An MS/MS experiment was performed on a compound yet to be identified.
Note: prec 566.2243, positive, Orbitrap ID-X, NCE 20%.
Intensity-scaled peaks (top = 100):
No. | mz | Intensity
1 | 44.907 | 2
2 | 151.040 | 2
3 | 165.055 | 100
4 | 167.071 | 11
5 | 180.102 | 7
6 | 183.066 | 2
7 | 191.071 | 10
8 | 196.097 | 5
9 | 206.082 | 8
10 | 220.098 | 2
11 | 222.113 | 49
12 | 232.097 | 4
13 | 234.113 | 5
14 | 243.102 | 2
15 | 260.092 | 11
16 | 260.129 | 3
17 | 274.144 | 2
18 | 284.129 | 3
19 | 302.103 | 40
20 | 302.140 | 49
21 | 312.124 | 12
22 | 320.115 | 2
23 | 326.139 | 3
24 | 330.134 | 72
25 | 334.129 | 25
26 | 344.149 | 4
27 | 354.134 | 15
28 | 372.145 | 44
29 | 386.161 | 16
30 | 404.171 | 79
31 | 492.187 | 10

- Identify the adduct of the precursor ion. [M+H]+
- What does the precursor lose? C6H10O5 (an anhydrohexose) to 404.171
- Which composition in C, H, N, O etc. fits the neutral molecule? C27H35NO12
- What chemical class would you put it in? Terpene glycosides
- Chemical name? Ipecoside
- Molecular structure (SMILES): C=CC1C(OC2OC(CO)C(O)C(O)C2O)OC=C(C(=O)OC)C1CC1c2cc(O)c(O)cc2CCN1C(C)=O
